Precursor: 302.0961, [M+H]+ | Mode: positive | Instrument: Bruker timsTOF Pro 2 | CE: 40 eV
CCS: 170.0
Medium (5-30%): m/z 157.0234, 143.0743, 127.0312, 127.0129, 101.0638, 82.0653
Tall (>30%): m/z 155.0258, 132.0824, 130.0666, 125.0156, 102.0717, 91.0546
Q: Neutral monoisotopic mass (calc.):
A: 301.0881
Q: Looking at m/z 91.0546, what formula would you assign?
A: C7H7+
Q: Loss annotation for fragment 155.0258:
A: C6H10FNO2
Q: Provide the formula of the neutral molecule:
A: C14H17ClFNO3
Q: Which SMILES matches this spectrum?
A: Cc1cc(OCC(=O)N2CC(F)CC2CO)ccc1Cl
